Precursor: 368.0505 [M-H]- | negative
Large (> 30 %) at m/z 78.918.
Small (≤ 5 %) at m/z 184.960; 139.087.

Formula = C16H20BrNO4
Name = 1-[3-(2-bromo-4-methylphenoxy)propanoyl]piperidine-4-carboxylic acid
Smiles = Cc1ccc(OCCC(=O)N2CCC(C(=O)O)CC2)c(Br)c1
Instrument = Bruker timsTOF Pro 2
Collision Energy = 60 eV
Ccs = 194.3
